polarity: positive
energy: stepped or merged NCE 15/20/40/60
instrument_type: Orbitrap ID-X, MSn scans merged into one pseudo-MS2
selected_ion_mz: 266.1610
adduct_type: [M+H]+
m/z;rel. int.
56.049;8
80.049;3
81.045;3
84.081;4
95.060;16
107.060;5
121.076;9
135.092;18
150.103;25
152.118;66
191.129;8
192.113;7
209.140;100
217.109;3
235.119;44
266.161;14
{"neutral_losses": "CH5N (methylamine) to 235.119", "formula": "C12H19N5O2", "smiles": "CNC(=O)NCC(=O)N1CCC(c2cnc[nH]2)CC1"}
